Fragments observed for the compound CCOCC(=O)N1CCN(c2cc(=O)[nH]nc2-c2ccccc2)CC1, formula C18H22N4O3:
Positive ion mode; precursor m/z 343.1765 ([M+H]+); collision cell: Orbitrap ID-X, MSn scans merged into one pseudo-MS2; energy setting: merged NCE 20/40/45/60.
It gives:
+++ (>30%): 343.1765 [C18H23N4O3+] / 257.1397 [C14H17N4O+] / 214.0975 [C12H12N3O+]
++ (5-30%): 315.1455 [C16H19N4O3+] / 199.0739 [C11H9N3O+] / 121.0283 / 72.0806 [C4H10N+] / 59.0490 [C3H7O+]
